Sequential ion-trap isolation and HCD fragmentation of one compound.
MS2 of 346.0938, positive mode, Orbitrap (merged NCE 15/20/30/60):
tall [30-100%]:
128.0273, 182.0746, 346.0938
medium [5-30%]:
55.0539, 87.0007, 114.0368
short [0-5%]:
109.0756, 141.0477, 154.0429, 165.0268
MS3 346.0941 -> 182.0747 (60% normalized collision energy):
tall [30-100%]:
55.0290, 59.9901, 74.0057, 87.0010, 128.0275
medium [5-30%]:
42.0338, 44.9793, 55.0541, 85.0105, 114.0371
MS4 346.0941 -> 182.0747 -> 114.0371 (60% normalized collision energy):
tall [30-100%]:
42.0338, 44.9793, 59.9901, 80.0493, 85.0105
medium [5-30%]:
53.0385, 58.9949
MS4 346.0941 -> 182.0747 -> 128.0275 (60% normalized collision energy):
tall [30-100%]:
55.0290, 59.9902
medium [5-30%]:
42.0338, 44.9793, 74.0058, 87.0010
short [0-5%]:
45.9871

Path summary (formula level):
C13H15F3N5OS+ -(C5H3F3N2O)-> C8H12N3S+ -(C4H6)-> C4H6N3S+
1. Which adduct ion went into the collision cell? [M+H]+
2. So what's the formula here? C13H14F3N5OS
3. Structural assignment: Cc1nsc(N2CCC(Oc3nccc(C(F)(F)F)n3)CC2)n1
